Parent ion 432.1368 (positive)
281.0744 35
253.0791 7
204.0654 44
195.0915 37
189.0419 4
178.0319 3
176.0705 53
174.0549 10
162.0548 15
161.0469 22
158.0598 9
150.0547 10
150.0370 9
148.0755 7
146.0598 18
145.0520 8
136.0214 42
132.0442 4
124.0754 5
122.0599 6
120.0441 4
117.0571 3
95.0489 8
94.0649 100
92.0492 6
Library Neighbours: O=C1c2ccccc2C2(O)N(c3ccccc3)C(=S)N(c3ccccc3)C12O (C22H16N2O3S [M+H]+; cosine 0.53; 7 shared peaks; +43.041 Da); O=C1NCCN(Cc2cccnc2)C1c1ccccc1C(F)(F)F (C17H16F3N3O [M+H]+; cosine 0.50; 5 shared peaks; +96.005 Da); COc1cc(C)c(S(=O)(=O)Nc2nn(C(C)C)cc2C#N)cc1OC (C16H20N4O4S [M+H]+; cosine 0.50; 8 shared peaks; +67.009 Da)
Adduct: [M+H]+
Formula: C24H21N3O3S
Smiles: COc1ccccc1NC(=O)CC1SC(=Nc2ccccc2)N(c2ccccc2)C1=O
Instrument: Orbitrap ID-X
Collision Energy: 60% (normalized)
